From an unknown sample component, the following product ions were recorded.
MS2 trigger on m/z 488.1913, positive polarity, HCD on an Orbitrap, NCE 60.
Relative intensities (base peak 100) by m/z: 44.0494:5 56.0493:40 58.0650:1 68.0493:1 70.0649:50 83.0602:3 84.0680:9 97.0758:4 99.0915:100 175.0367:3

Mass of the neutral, [M+H]+ basis: 488.1913 - 1.0073 = 487.1840 Da
Even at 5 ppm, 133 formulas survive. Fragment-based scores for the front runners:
C21H25F4N5O4 -0.5 ppm, 100%
C20H26N9O4P -1.1 ppm, 100%
C16H35Cl2N9S2 +1.3 ppm, 100%
C21H26ClN9O3 -1.4 ppm, 100%
C24H24F3N5O3 +1.8 ppm, 100%
Equally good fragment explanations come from C24H24F3N5O3 and C21H25F4N5O4. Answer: C24H24F3N5O3, with +1.8 ppm error and RDBE 14.
Working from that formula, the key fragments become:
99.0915 C5H11N2+, loss of C19H14F3N3O3
97.0758 C5H9N2+, loss of C19H16F3N3O3
84.0680 C4H8N2+, loss of C20H17F3N3O3
83.0602 C4H7N2+, loss of C20H18F3N3O3
70.0649 C4H8N+, loss of C20H17F3N4O3
56.0493 C3H6N+, loss of C21H19F3N4O3
44.0494 C2H6N+, loss of C22H19F3N4O3
The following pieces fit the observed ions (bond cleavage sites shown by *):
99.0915 *CN1CCNCC1
97.0758 *CN1CCNCC1
84.0680 *N1CCNCC1
83.0602 *N1CCNCC1
Structure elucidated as Cc1cc(-c2nc(CN3CCNCC3)no2)cc2c1C(=O)N(Cc1ccc(OC(F)(F)F)cc1)C2; its formula is C24H24F3N5O3.
